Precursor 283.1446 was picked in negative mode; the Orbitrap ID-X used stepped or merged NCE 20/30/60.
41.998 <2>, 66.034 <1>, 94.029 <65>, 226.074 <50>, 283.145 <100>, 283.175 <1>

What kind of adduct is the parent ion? [M-H]-
Which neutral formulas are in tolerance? C9H24N4O4S (+0.2 ppm), C17H20N2O2 (-2.1 ppm), C12H20F4N2O (+2.5 ppm); 11 CHNOPSFCl formulas within 5 ppm
Which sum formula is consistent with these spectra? C17H20N2O2
Can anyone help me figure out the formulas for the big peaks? 226.074 C13H10N2O2-, 94.029 C5H4NO-
Sum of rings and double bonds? 9
Functional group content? amide, benzene ring, pyridine
Compound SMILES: CC(C)(C)C(NC(=O)c1cccc(=O)[nH]1)c1ccccc1
